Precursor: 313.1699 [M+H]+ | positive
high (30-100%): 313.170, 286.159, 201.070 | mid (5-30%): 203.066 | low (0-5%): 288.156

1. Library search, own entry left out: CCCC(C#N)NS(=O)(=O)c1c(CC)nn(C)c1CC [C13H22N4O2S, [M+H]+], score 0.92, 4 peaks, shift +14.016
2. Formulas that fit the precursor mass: C14H21F5N2 (+0.4 ppm), C14H24N4O2S (+2.0 ppm), C11H26Cl2N6 (+9.7 ppm); 29 CHNOPSFCl formulas within 10 ppm
3. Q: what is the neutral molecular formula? C14H24N4O2S
4. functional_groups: nitrile; sulfonamide; pyrazole
5. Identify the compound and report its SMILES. CC(C)(C)C(C#N)NS(=O)(=O)c1c(CC)nn(C)c1CC
6. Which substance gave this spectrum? N-(1-cyano-2,2-dimethylpropyl)-3,5-diethyl-1-methyl-1H-pyrazole-4-sulfonamide
7. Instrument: Bruker timsTOF Pro 2
8. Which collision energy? 20 eV
9. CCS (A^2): 172.8
